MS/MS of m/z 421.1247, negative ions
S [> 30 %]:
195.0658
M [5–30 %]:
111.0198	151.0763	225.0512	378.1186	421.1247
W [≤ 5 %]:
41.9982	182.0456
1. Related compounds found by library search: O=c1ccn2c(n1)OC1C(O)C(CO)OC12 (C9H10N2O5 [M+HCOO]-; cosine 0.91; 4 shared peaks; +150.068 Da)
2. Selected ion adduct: [M-H]-
3. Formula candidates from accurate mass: C11H23ClF3N8O2P (-0.6 ppm), C19H22N2O9 (-1.3 ppm), C15H24ClF5N4S (-2.5 ppm), C12H19F5N6O5 (-4.1 ppm); 107 CHNOPSFCl formulas within 5 ppm
4. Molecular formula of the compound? C19H22N2O9
5. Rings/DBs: 10
6. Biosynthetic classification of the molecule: Carbohydrates; Nucleosides
7. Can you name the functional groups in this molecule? ester, alcohol, methoxy, benzene ring, pyrimidine
8. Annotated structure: COc1cc(C)c(C(=O)OC2C(CO)OC(n3ccc(=O)[nH]c3=O)C2O)c(OC)c1
9. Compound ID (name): kipukasin D
10. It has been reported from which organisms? Aspergillus versicolor
11. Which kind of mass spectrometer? Orbitrap ID-X
12. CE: NCE 15%
